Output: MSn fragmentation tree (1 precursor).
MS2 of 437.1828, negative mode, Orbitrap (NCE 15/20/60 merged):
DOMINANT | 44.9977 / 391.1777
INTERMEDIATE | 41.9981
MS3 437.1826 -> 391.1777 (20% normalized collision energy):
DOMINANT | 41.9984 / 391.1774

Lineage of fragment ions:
C23H25N4O5- -(CH2O2)-> C22H23N4O3-
adduct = [M+HCOO]-
formula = C22H24N4O3
smiles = CN(Cc1ccc(C(=O)NC2CC2)cc1)C(=O)c1cccc(N2CCNC2=O)c1
